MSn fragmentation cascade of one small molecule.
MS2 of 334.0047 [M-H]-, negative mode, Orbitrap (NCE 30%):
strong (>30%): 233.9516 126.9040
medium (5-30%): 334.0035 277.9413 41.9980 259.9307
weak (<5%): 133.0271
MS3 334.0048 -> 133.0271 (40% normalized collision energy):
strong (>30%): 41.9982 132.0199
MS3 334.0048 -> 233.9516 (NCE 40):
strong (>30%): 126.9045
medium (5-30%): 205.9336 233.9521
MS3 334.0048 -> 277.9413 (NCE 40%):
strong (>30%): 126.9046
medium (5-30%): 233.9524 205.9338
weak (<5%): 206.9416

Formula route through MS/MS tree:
C10H13IN3O2- -(C4H10IO)-> C6H3N3O-
C10H13IN3O2- -(C5H8O2)-> C5H5IN3-
C10H13IN3O2- -(C4H8)-> C6H5IN3O2-
{"formula": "C10H14IN3O2", "smiles": "CC(C)(C)OC(=O)N1Cc2[nH]nc(I)c2C1"}
